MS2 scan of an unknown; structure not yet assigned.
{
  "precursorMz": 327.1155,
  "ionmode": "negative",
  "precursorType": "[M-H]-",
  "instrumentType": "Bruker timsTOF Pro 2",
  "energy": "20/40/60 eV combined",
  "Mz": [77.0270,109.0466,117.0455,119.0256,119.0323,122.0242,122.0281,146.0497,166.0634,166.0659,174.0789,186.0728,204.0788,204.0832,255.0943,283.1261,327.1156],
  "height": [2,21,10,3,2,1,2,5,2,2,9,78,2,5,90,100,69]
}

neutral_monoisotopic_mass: 328.1223. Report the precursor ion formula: C18H16FN2O3-. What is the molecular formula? C18H17FN2O3. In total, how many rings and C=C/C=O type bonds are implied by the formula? 11. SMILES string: O=C(O)c1cc(C(=O)N(Cc2ccccc2F)C2CCC2)ccn1. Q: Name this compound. 4-{cyclobutyl[(2-fluorophenyl)methyl]carbamoyl}pyridine-2-carboxylic acid.
